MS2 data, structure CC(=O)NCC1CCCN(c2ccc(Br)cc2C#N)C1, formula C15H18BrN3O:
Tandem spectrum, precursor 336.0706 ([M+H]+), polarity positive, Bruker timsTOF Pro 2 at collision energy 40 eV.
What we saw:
**STRONG** 98.0967; 208.9716; 222.9871; 277.0341
**MEDIUM** 181.0893
